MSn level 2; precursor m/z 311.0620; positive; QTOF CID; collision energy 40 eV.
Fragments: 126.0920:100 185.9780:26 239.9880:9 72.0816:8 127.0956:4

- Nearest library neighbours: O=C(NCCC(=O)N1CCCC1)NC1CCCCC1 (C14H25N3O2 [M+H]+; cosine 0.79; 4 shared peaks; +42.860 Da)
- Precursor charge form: [M+H]+
- Exact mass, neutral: 310.0543
- Which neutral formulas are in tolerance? C7H15ClN8S2 (-0.8 ppm), C14H15ClN2O2S (+1.4 ppm), C12H6N8O3 (-5.0 ppm), C7H9F3N8OS (-8.0 ppm); 81 CHNOPSFCl formulas within 10 ppm
- Anyone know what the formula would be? C14H15ClN2O2S
- Connectivity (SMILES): O=C(CCSc1nc2cc(Cl)ccc2o1)N1CCCC1
- Identified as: 3-[(5-chloro-1,3-benzoxazol-2-yl)sulfanyl]-1-(pyrrolidin-1-yl)propan-1-one
